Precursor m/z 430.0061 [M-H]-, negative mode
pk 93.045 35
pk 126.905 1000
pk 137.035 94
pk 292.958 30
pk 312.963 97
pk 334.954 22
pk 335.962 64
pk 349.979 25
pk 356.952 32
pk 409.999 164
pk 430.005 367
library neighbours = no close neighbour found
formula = C15H15FIN3O3
fragments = 409.999 C15H13IN3O3-; 312.963 C11H7FIN2-; 126.905 I-
class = Pyridinecarboxylic acids and derivatives
smiles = O=C(NCC(O)CO)c1ccncc1Nc1ccc(I)cc1F
name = Pimasertib
instrument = Orbitrap ID-X
collision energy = merged NCE 20/30/60
